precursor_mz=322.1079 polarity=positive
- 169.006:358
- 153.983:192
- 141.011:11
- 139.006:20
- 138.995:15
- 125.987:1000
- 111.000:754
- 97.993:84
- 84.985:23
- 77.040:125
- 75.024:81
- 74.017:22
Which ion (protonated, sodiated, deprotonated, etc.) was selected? [M+H]+
Q: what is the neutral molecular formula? C14H16ClN5O2
For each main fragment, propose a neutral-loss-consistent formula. 169.006 C8H6ClO2+, 111.000 C6H4Cl+, 97.993 C5H3Cl+, 77.040 C6H5+, 75.024 C6H3+
Please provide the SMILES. n1n[nH]c(C2CCCN(C(=O)c3cc(Cl)ccc3OC)C2)n1
Instrument: Bruker timsTOF Pro 2
CE: 60 eV
